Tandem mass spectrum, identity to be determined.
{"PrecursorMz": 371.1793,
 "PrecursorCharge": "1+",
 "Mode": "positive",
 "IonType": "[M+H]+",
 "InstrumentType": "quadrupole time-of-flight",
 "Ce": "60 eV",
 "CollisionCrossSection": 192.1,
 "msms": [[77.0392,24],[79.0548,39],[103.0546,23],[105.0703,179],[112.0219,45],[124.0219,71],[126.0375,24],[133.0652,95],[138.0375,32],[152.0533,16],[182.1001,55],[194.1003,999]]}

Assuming [M+H]+, subtracting the adduct gives 371.1793 - 1.0073 = 370.1720 Da for the neutral.
77 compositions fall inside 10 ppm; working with C21H26N2O2S (+1.4 ppm; RDBE 10).
Given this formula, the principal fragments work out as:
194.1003 C11H16NS+, loss of C10H11NO2
182.1001 C10H16NS+, loss of C11H11NO2
133.0652 C9H9O+, loss of C12H18N2OS
124.0219 C6H6NS+, loss of C15H21NO2
105.0703 C8H9+, loss of C13H18N2O2S
Portions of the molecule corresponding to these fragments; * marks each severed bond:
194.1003 *CCc1nc(C2CCCCC2)cs1
182.1001 *Cc1nc(C2CCCCC2)cs1
133.0652 *C1CCOc2ccccc21
Formula C21H26N2O2S - structure C1COc2ccccc2C1C(=O)NCCc1nc(C2CCCCC2)cs1.
